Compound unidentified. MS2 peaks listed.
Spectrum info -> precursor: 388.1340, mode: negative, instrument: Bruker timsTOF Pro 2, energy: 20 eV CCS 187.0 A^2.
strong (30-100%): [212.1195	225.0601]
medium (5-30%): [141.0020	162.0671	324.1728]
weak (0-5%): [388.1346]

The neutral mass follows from [M-H]- as 388.1340 + 1.0073 = 389.1413 Da.
Of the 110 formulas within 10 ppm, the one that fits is C19H23N3O4S (+0.9 ppm, RDBE 10).
Explained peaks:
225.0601 C11H13O3S-, loss of C8H9N3O
212.1195 C13H14N3-, loss of C6H8O4S
162.0671 C8H8N3O-, loss of C11H14O3S
141.0020 C6H5O2S-, loss of C13H17N3O2
Substructure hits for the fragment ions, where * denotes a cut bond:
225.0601 *C1(S(=O)(=O)c2ccccc2)CCOCC1
162.0671 *C(=O)NC1CCc2[nH]ncc2C1
141.0020 *S(=O)(=O)c1ccccc1
Conclusion: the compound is C1CC(C(=O)NC2CCc3[nH]ncc3C2)(S(=O)(=O)c2ccccc2)CCO1, formula C19H23N3O4S.
